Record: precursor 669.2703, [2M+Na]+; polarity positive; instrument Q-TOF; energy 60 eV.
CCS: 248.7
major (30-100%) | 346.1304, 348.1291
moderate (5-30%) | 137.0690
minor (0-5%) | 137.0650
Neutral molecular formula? C16H22ClN3O2
Top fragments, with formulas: 137.0690 C5H10N2NaO+
Count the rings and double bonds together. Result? 7
Deduced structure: C1CC(C(N)=O)CN1C(=O)NCC(C)(C)c1ccccc1Cl
